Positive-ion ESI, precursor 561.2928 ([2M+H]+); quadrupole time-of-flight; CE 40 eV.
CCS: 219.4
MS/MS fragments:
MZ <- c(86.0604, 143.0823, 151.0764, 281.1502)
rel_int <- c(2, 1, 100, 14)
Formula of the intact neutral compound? C14H20N2O4. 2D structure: COc1ccc(CNC(=O)C2CC(O)CN2)cc1OC.
